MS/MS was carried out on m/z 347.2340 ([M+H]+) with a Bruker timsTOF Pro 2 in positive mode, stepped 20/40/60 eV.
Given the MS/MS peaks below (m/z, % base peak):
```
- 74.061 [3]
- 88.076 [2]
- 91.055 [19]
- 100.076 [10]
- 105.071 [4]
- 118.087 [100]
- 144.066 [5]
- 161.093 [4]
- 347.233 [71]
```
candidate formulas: C20H30N2O3 (+3.1 ppm), C18H32F2N2S (+3.7 ppm), C10H28F2N8O3 (+4.3 ppm), C20H30F4 (-4.7 ppm), C17H34N2O3S (-6.6 ppm); 19 CHNOPSFCl formulas within 10 ppm
formula: C20H30N2O3
groups: alcohol, urea, benzene ring, morpholine
smiles: O=C(NCC1(c2ccccc2)CCCCCC1)N1CCOC(CO)C1
